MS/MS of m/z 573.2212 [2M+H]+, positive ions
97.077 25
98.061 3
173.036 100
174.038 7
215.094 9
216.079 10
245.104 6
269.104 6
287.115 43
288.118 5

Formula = C14H14N4O3
Smiles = O=C1CCN(C(=O)c2ccc(-c3ncon3)cc2)CCN1
Instrument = Bruker timsTOF Pro 2
Collision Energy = 40 eV
Ccs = 229.2
